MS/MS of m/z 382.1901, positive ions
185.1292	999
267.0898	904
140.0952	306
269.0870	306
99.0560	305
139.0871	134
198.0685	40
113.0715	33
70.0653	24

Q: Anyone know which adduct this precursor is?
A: [M+H]+
Q: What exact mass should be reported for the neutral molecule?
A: 381.1819
Q: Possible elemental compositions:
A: C16H29ClFN3O4 (-0.6 ppm), C16H31NO7S (+1.8 ppm), C19H28ClN3O3 (+2.4 ppm), C17H24F5N3O (-3.0 ppm); 63 CHNOPSFCl formulas within 10 ppm
Q: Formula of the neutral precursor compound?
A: C19H28ClN3O3
Q: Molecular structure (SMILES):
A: CC1(C)CN(CCNC(=O)N2CCC(Oc3ccccc3Cl)C2)CCO1
Q: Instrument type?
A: Bruker timsTOF Pro 2
Q: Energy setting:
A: 40 eV
Q: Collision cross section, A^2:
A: 186.5
